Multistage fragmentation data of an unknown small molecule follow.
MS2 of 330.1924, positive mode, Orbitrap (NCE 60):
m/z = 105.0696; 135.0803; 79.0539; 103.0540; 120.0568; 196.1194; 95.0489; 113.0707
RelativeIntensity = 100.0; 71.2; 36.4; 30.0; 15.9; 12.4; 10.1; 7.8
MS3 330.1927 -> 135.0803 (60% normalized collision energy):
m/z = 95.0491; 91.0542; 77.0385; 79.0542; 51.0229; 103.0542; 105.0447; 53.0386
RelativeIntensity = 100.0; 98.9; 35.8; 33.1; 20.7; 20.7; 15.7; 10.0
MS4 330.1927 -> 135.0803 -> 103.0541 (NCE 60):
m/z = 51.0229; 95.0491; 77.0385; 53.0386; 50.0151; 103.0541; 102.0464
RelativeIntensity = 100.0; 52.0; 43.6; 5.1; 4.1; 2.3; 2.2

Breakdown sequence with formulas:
C17H24N5O2+ -(C8H13N5O)-> C9H11O+ -(CH4O)-> C8H7+
Question: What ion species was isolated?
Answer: [M+H]+
Question: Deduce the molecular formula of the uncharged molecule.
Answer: C17H23N5O2
Question: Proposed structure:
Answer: COc1cccc(C(C)N2CCN(C(=O)c3cnnn3C)CC2)c1
Question: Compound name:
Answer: 1-[1-(3-methoxyphenyl)ethyl]-4-(1-methyl-1H-1,2,3-triazole-5-carbonyl)piperazine
